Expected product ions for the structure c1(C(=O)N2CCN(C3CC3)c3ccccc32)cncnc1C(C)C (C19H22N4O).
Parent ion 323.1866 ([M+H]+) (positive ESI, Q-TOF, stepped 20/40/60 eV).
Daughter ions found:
• [149.072, 95]
• [224.091, 90]
• [236.096, 148]
• [237.092, 123]
• [263.113, 90]
• [265.112, 125]
• [279.142, 487]
• [280.136, 373]
• [281.150, 96]
• [290.130, 87]
• [296.177, 1000]
• [306.161, 201]
• [323.187, 264]
